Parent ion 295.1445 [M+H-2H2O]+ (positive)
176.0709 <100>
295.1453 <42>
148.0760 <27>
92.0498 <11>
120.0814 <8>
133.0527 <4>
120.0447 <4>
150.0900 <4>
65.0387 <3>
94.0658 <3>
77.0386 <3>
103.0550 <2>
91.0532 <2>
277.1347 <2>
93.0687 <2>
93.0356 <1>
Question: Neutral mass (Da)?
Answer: 330.1580
Question: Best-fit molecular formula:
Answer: C18H22N2O4
Question: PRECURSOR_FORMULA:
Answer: C18H19N2O2+
Question: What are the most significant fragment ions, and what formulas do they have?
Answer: 176.0709 C10H10NO2+; 150.0900 C9H12NO+; 148.0760 C9H10NO+; 133.0527 C8H7NO+; 120.0814 C8H10N+; 120.0447 C7H6NO+; 92.0498 C6H6N+
Question: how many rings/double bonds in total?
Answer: 9
Question: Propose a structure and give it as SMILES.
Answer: O=C1CC(c2ccccc2)N(C(=O)C2CCC(C(=O)O)C2)CCN1
Question: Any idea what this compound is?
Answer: rac-(1R,3S)-3-(5-oxo-7-phenyl-1,4-diazepane-1-carbonyl)cyclopentane-1-carboxylic acid
Question: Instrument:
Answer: Bruker timsTOF Pro 2
Question: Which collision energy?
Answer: 20/40/60 eV combined
Question: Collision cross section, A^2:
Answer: 176.9
